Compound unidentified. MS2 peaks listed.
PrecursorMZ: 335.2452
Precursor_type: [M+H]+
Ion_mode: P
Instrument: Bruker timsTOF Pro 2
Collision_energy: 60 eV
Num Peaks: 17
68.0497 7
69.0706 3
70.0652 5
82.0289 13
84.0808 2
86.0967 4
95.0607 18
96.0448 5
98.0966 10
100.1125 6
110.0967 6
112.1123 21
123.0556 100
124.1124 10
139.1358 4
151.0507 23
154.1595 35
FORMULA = C18H30N4O2
SMILES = Cc1nc(C(=O)NCC(C(C)C)N2CCC(C)CC2)c(=O)[nH]c1C
